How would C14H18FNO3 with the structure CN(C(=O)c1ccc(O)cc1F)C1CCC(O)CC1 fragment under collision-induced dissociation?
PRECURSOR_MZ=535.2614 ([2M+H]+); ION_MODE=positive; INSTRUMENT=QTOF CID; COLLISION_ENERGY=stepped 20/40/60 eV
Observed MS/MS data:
+++ (> 30 %) at m/z 268.135 [C14H19FNO3+].
++ (5–30 %) at m/z 139.019 [C7H4FO2+].
+ (≤ 5 %) at m/z 81.071 [C6H9+].
